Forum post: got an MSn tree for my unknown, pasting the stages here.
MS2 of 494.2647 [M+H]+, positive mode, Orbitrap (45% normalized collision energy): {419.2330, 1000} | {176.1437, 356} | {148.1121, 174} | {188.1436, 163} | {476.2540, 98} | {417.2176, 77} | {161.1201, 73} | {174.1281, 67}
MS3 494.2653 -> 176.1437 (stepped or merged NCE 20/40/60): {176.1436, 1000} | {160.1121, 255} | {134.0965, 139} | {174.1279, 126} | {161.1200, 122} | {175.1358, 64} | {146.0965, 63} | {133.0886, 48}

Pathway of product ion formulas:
C28H36N3O5+ -(C16H18N2O5)-> C12H18N+
Formula: C28H35N3O5
Smiles: c12c(ccc3c1OC=CC(C)(C)O3)C1(CC34CN5CCC(C)(O)C5(CC3C1(C)C)C(=O)N4C)C(=O)N2
Name: Paraherquamide
